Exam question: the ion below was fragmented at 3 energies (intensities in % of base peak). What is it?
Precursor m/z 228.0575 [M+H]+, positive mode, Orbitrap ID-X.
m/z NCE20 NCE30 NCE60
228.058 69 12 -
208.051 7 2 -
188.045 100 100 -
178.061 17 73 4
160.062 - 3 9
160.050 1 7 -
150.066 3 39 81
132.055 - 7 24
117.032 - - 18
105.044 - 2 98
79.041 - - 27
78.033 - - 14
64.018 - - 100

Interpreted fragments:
188.045 C9H6N3O2+, 178.061 C8H8N3O2+, 150.066 C7H8N3O+, 132.055 C7H6N3+, 117.032 C6H3N3+
Anyone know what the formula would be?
C9H7F2N3O2
Best-matching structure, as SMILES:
Cn1ncc2nc(C(F)F)c(C(=O)O)cc21
